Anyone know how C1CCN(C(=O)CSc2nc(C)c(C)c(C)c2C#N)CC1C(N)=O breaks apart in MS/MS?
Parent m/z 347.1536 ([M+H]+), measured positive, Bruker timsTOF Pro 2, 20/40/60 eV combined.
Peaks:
91.055 2
116.050 2 C8H6N+
118.066 9 C8H8N+
129.103 9 C6H13N2O+
145.077 16 C9H9N2+
147.093 4 C9H11N2+
191.065 100 C10H11N2S+
219.060 89 C11H11N2OS+
347.154 4 C17H23N4O2S+
